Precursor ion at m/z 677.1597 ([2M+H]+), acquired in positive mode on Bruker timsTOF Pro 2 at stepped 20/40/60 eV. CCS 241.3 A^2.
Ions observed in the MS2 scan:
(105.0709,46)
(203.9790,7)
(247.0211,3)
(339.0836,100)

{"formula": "C15H18N2O3S2", "fragments": "203.9790 C6H6NO3S2+; 105.0709 C8H9+", "groups": "amide, sulfonamide, benzene ring, thiophene", "smiles": "N(C)S(=O)(=O)c1csc(C(=O)N(C)Cc2ccccc2C)c1", "name": "N-methyl-N-[(2-methylphenyl)methyl]-4-(methylsulfamoyl)thiophene-2-carboxamide"}
